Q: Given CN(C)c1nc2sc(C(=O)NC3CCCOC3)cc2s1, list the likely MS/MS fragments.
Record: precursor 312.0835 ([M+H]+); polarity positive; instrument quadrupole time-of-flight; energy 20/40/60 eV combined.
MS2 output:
(88.022 : 11); (112.952 : 2); (139.033 : 2); (183.005 : 27) C7H7N2S2+; (211.001 : 100) C8H7N2OS2+; (312.084 : 10) C13H18N3O2S2+
Ion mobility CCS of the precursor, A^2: 170.2
